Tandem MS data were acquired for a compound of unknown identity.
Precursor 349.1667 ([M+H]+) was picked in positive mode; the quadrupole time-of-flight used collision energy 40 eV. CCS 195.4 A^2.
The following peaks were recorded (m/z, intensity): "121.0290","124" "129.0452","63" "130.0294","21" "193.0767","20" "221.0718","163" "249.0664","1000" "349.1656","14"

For [M+H]+ the neutral molecule weighs 349.1667 - 1.0073 = 348.1594.
There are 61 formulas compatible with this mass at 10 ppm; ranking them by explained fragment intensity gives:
C13H20N10S +0.3 ppm, 100%
C20H20N4O2 +2.3 ppm, 100%
C13H17FN10O +6.7 ppm, 100%
C15H21ClN8 +4.7 ppm, 99%
No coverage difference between C20H20N4O2 and C13H20N10S was observed; formula = C20H20N4O2 (+2.3 ppm, RDBE 13).
Here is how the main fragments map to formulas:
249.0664 C15H9N2O2+, loss of C5H12N2
221.0718 C14H9N2O+, loss of C6H12N2O
129.0452 C8H5N2+, loss of C12H16N2O2
Give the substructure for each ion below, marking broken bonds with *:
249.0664 *C(=O)c1ccc(-n2cnc3ccccc3c2=O)cc1
221.0718 *c1ccc(-n2cnc3ccccc3c2=O)cc1
With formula C20H20N4O2, the structure that explains the spectrum is CNC1CCN(C(=O)c2ccc(-n3cnc4ccccc4c3=O)cc2)C1.
